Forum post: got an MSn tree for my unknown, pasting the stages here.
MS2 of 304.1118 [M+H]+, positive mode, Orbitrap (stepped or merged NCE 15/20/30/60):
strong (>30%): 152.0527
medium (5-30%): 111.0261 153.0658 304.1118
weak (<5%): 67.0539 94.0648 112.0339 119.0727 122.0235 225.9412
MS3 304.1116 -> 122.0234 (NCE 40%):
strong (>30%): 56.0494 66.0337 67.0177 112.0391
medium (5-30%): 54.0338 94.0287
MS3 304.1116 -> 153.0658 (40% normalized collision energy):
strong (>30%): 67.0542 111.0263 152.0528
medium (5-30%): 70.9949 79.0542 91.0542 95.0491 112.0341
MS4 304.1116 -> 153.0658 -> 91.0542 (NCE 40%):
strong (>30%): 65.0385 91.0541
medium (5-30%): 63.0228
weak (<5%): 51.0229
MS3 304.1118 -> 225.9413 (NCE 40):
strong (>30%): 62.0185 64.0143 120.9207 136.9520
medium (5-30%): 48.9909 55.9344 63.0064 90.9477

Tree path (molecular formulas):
C15H18N3O2S+ -(C9H14N2S)-> C6H4NO2+
C15H18N3O2S+ -(C8H9NS)-> C7H9N2O2+
1. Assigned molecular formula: C15H17N3O2S
2. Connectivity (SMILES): c1(C(=O)N(C)Cc2nc3c(s2)CCCC3)ccc[nH]c1=O
